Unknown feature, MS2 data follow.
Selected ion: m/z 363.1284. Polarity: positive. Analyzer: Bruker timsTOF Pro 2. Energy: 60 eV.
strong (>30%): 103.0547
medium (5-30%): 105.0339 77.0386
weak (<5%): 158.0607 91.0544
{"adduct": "[M+H]+", "neutral_mass": "362.1201", "precursor_ion": "C20H19N4OS+", "fragments": "77.0386 C6H5+", "diagnostic_ions": "77.0386 = phenyl", "formula": "C20H18N4OS", "rdbe": "14", "groups": "thioether, benzene ring", "smiles": "Cc1nnc(SCc2ncc(-c3ccccc3)o2)n1Cc1ccccc1"}
